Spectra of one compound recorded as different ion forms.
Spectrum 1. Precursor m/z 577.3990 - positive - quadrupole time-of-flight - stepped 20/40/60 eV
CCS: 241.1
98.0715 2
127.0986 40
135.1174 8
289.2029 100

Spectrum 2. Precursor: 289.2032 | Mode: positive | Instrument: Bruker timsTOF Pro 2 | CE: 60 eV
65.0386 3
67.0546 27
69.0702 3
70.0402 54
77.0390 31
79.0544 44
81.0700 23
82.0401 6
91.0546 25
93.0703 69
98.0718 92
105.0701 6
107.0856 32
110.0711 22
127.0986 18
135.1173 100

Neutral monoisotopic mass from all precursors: 288.1959 from 577.3990 as [2M+H]+; 288.1959 from 289.2032 as [M+H]+.
Top-ranked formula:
C16H24N4O
Give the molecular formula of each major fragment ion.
from the [M+H]+ precursor, 135.1173 C10H15+; 98.0718 C4H8N3+; 93.0703 C7H9+; 79.0544 C6H7+; 70.0402 C2H4N3+
What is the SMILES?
CCn1cnnc1CNC(=O)C1C2CC3CC(C2)CC1C3
Give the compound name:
N-[(4-ethyl-4H-1,2,4-triazol-3-yl)methyl]adamantane-2-carboxamide
